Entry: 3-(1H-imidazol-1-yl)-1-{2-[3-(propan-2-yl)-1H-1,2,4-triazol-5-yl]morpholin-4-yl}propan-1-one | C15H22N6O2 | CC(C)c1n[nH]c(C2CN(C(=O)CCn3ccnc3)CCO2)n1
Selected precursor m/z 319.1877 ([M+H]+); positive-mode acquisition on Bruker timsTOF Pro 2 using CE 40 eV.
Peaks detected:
S (> 30 %)	233.141 [C12H17N4O+] / 197.141 [C9H17N4O+] / 154.099 [C7H12N3O+]
M (5–30 %)	251.151 [C12H19N4O2+] / 180.114 [C9H14N3O+] / 164.083 [C8H10N3O+] / 223.120 [C10H15N4O2+] / 126.104 [C6H12N3+] / 140.072 [C7H10NO2+] / 138.103 [C7H12N3+] / 152.119 [C8H14N3+] / 98.061 [C5H8NO+] / 179.130 [C9H15N4+] / 111.056
W (≤ 5 %)	99.045 [C5H7O2+] / 165.115 [C8H13N4+]
